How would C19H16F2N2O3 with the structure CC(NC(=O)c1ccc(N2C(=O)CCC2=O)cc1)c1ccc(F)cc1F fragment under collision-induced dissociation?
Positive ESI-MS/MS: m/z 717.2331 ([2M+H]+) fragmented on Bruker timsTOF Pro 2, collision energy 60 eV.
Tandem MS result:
# low abundance (below 5%)
121.045
# less abundant (5-30%)
176.071
# abundant (above 30% of base peak)
141.052; 219.076
